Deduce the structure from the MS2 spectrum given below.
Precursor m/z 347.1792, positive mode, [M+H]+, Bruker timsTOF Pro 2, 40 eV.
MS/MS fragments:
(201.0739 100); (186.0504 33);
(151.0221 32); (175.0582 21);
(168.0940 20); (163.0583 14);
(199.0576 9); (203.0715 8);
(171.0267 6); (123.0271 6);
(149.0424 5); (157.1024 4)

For [M+H]+ the neutral molecule weighs 347.1792 - 1.0073 = 346.1719.
Q: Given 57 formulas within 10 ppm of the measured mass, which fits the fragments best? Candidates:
C19H26N2O2S +1.2 ppm, 97%
C11H22N8O5 +1.8 ppm, 85%
C12H23FN8OS +5.7 ppm, 97%
C21H24F2O2 -7.3 ppm, 75%
Coverage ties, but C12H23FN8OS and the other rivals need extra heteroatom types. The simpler C19H26N2O2S is right (+1.2 ppm; RDBE 8).
Main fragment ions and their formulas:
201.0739 C13H13S+, loss of C6H14N2O2
199.0576 C13H11S+, loss of C6H16N2O2
186.0504 C12H10S+, loss of C7H17N2O2
175.0582 C11H11S+, loss of C8H16N2O2
171.0267 C11H7S+, loss of C8H20N2O2
163.0583 C10H11S+, loss of C9H16N2O2
151.0221 C8H7OS+, loss of C11H20N2O
149.0424 C9H9S+, loss of C10H18N2O2
123.0271 C7H7S+, loss of C12H20N2O2
Fragment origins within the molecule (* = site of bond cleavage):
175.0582 *c1ccc(SC2CCCC2)c(*)c1
151.0221 *Sc1ccc(C)cc1C(*)=O
123.0271 *Sc1ccc(C)cc1*
Record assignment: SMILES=Cc1ccc(SC2CCCC2)c(C(=O)NC2CCC(=O)N(C)C2)c1; formula=C19H26N2O2S
Stereochemistry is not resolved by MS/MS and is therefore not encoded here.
